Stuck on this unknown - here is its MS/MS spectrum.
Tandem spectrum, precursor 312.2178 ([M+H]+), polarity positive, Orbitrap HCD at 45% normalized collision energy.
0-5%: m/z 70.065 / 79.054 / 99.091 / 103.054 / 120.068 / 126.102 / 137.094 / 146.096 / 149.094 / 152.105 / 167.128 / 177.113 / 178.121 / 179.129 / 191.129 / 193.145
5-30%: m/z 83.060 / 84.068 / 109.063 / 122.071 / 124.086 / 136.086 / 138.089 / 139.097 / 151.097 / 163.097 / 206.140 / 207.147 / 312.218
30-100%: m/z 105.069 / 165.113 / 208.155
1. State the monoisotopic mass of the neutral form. 311.2110
2. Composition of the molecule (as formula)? C18H25N5
3. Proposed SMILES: CC(c1ccccc1)N1CCN(c2ccc(N(C)C)nn2)CC1
4. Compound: N,N-dimethyl-6-[4-(1-phenylethyl)piperazin-1-yl]pyridazin-3-amine
